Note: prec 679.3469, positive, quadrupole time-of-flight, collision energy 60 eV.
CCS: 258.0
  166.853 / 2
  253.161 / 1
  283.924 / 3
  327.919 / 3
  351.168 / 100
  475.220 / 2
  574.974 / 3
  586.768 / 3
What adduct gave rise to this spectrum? [2M+Na]+
What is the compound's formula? C19H24N2O3
How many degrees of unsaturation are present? 9
Assigned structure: Cc1ccoc1C(=O)N(C)CC1OCCN(C)C1c1ccccc1
Which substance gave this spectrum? N,3-dimethyl-N-{[(2S,3S)-4-methyl-3-phenylmorpholin-2-yl]methyl}furan-2-carboxamide
